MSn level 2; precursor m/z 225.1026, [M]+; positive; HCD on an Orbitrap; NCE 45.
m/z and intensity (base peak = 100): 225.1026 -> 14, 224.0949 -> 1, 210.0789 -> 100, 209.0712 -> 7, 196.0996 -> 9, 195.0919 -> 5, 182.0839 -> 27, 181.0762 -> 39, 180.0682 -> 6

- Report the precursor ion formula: C14H13N2O+
- Interpreted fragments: 210.0789 C13H10N2O+; 182.0839 C12H10N2+; 181.0762 C12H9N2+
- Which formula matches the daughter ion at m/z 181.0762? C12H9N2+
- Give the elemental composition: C14H13N2O+
- What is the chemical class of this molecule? Organoheterocyclic compounds > Diazanaphthalenes > Benzodiazines
- What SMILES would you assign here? COc1cccc2c1nc1ccccc1[n+]2C
- Name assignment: 1-methoxy-5-methylphenazin-5-ium
